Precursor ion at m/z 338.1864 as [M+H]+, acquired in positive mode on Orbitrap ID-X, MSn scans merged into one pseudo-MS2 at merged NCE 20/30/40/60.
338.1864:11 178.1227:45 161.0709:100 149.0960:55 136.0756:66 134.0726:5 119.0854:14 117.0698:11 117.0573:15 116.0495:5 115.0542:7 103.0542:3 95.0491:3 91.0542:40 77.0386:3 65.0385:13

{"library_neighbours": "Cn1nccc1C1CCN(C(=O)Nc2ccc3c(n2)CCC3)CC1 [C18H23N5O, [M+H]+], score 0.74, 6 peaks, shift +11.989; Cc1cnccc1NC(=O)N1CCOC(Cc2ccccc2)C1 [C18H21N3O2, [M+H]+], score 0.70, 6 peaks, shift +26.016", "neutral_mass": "337.1790", "formula": "C20H23N3O2", "precursor_ion": "C20H24N3O2+", "fragments": "178.1227 C11H16NO+, 161.0709 C9H9N2O+, 149.0960 C10H13O+, 117.0573 C8H7N+, 91.0542 C7H7+", "smiles": "COc1ccc2c(c1)CCN(C(=O)Nc1ccc3c(n1)CCC3)CC2"}
